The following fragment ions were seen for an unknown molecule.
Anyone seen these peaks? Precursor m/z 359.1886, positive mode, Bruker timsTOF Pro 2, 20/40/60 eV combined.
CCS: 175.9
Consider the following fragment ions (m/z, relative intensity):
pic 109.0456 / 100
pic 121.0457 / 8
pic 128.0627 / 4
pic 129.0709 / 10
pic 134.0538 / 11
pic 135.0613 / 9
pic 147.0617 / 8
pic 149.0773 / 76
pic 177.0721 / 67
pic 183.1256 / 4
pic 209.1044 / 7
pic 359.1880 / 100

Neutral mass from [M+H]+: 359.1886 - 1.0073 = 358.1813 Da.
The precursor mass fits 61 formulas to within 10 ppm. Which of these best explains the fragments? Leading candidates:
C16H24F2N4O3 -0.9 ppm, 100%
C19H23FN4O2 +2.3 ppm, 100%
C17H28FN2O3P -2.3 ppm, 97%
C12H20F2N10O +6.6 ppm, 100%
Fragment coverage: C19H23FN4O2 equals C16H24F2N4O3. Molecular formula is C19H23FN4O2 (+2.3 ppm, RDBE 10).
Top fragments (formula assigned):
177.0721 C11H10FO+, loss of C8H14N4O
149.0773 C10H10F+, loss of C9H14N4O2
135.0613 C9H8F+, loss of C10H16N4O2
134.0538 C9H7F+, loss of C10H17N4O2
109.0456 C7H6F+, loss of C12H18N4O2; fluorobenzyl
Assign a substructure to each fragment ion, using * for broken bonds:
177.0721 *C(=O)C1(Cc2ccc(F)cc2)CC1
149.0773 *C1(Cc2ccc(F)cc2)CC1
109.0456 *Cc1ccc(F)cc1
In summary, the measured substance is COC1CN(C(=O)C2(Cc3ccc(F)cc3)CC2)CC1c1cn(C)nn1, of composition C19H23FN4O2.
